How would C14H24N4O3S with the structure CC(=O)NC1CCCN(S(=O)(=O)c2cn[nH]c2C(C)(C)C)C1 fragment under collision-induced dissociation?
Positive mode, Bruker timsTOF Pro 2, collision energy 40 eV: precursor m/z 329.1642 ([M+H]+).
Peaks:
- + 0-5%: 126.092,82.066,105.071,83.074
- ++ 5-30%: 163.054,84.082,139.088,270.128,125.108,216.081
- +++ 30-100%: 187.054
